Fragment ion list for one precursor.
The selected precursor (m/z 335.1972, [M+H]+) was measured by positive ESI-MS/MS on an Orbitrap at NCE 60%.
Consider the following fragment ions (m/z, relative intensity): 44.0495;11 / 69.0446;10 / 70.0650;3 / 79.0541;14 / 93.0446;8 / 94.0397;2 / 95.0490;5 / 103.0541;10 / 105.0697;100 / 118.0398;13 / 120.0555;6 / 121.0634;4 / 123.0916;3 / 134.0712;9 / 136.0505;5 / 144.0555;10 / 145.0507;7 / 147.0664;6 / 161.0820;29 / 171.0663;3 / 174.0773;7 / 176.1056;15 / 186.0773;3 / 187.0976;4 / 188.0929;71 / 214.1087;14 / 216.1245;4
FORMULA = C19H22N6
SMILES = c1ccc(CCN2CCN(c3cc(-n4ccnc4)ncn3)CC2)cc1
